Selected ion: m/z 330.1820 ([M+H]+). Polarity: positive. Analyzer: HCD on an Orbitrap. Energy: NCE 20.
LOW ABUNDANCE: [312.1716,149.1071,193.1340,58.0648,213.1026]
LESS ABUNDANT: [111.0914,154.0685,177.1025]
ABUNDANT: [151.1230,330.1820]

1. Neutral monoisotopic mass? 329.1739
2. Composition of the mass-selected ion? C18H24N3O3+
3. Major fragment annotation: 312.1716 C18H22N3O2+, 177.1025 C10H13N2O+, 151.1230 C9H15N2+, 149.1071 C9H13N2+, 111.0914 C6H11N2+
4. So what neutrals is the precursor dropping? H2O (water) to 312.1716
5. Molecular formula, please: C18H23N3O3
6. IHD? 9
7. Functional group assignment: carboxylic acid, amide, benzene ring, pyrazole
8. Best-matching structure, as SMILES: CCC(NC(=O)Cc1cccc(C(=O)O)c1)c1c(C)nn(C)c1C
